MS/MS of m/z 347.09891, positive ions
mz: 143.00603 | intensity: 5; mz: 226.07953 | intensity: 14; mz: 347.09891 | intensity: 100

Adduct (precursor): [M+H]+. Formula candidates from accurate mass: C15H20ClFN2O2S (-0.5 ppm), C11H18F3N2O5P (+3.2 ppm), C11H21F2N2O4PS (-3.3 ppm), C12H21ClF2N2O3S (-3.8 ppm), C9H15F4N6O2P (-4.0 ppm); 50 CHNOPSFCl formulas within 5 ppm. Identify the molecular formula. C15H20ClFN2O2S. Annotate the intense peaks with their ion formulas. 226.07953 C12H14ClFN+; 143.00603 C7H5ClF+. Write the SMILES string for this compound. O=S(=O)(NC1CCCN(Cc2c(F)cccc2Cl)C1)C1CC1. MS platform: Orbitrap ID-X. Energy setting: NCE 20%.
